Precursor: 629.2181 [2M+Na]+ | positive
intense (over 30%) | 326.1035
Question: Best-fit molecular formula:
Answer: C13H21NO5S
Question: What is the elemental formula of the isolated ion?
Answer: C26H42N2NaO10S2+
Question: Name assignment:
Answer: 1-[3-(cyclopentanesulfonyl)propanoyl]pyrrolidine-3-carboxylic acid
Question: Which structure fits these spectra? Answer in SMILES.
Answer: O=C(O)C1CCN(C(=O)CCS(=O)(=O)C2CCCC2)C1
Question: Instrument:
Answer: Bruker timsTOF Pro 2
Question: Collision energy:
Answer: 40 eV
Question: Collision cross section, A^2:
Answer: 270.9
